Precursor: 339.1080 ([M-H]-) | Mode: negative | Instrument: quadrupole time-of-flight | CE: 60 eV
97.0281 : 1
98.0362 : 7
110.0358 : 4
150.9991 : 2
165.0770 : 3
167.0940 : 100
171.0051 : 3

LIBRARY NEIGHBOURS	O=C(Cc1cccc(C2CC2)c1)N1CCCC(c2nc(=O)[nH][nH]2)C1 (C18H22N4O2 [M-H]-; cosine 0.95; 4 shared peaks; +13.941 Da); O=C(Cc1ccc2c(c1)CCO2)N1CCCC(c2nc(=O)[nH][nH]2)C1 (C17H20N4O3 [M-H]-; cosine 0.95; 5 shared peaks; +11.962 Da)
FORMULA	C15H15F3N4O2
FRAGMENTS	171.0051 C8H2F3O-, 167.0940 C7H11N4O-, 165.0770 C7H9N4O-, 110.0358 C4H4N3O-, 98.0362 C3H4N3O-
SMILES	c1(F)cc(F)c(F)cc1CC(=O)N1CCCC(c2nc(=O)[nH][nH]2)C1
